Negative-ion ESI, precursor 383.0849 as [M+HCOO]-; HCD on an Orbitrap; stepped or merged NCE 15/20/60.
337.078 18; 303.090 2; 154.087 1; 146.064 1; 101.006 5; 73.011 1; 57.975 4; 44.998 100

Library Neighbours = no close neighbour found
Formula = C16H19ClN2O2S
Fragments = 337.078 C16H18ClN2O2S-; 57.975 CNS-
Smiles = CC(C)(C)NC(=O)CSCc1cc(-c2ccc(Cl)cc2)no1
